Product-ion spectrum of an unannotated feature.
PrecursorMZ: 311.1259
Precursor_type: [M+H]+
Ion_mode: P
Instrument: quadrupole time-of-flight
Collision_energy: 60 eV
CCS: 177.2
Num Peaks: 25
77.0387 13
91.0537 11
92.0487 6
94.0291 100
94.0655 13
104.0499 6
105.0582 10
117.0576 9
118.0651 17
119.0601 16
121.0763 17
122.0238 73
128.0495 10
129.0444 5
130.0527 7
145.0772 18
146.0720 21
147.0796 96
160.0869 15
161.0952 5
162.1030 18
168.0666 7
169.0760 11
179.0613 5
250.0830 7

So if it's [M+H]+, the molecule itself is 311.1259 - 1.0073 = 310.1186 Da.
The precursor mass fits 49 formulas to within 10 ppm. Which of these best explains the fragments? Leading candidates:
C12H15FN6O3 -1.1 ppm, 100%
C15H14N6O2 +2.6 ppm, 100%
C13H19N4O3P -2.8 ppm, 98%
C14H18N2O6 +6.9 ppm, 97%
C12H18N6O2S -8.3 ppm, 98%
Result: C15H14N6O2 (+2.6 ppm, RDBE 12). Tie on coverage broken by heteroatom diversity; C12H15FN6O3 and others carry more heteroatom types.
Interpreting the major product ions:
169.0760 C11H9N2+, loss of C4H6N4O2
122.0238 C6H4NO2+, loss of C9H11N5
118.0651 C8H8N+, loss of C7H7N5O2
105.0582 C7H7N+, loss of C8H8N5O2
94.0291 C5H4NO+, loss of C10H11N5O
91.0537 C7H7+, loss of C8H8N6O2
77.0387 C6H5+, loss of C9H10N6O2; phenyl
Cleaved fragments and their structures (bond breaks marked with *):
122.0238 *C(=O)c1cccnc1O
105.0582 *Nc1ccc(C)c(*)c1
94.0291 *c1cccnc1O
91.0537 *c1ccc(C)c(*)c1
The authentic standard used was 2-hydroxy-N-[4-methyl-3-(5-methyl-1H-1,2,3,4-tetrazol-1-yl)phenyl]pyridine-3-carboxamide, C15H14N6O2, SMILES N(C(=O)c1cccnc1O)c1ccc(C)c(-n2nnnc2C)c1.
